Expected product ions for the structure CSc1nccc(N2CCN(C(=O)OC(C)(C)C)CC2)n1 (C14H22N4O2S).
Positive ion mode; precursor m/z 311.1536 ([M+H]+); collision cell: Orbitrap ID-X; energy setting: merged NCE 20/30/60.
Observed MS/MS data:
[70.065, 27][C4H8N+] [122.071, 40][C6H8N3+] [163.097, 21][C8H11N4+] [168.059, 450][C7H10N3S+] [194.074, 72][C9H12N3S+] [211.101, 465][C9H15N4S+] [255.091, 999][C10H15N4O2S+] [311.154, 158][C14H23N4O2S+]
